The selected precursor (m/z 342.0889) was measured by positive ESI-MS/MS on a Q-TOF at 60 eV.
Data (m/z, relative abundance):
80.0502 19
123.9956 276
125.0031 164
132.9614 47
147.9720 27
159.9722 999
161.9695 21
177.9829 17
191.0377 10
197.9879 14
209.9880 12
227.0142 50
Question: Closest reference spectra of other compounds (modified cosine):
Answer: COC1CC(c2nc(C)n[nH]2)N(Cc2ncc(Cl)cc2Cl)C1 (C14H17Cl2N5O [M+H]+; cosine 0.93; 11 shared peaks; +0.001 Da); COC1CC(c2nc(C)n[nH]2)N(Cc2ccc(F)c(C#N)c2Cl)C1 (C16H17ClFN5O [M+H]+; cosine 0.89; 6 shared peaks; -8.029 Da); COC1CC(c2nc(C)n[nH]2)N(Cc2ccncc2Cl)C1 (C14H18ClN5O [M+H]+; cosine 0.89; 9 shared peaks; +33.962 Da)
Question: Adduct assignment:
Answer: [M+H]+
Question: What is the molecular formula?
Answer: C14H17Cl2N5O
Question: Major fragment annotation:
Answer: 227.0142 C10H9Cl2N2+; 159.9722 C6H4Cl2N+; 123.9956 C6H3ClN+
Question: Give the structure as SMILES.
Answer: n1ncn(C)c1C1CC(OC)CN1Cc1ncc(Cl)cc1Cl
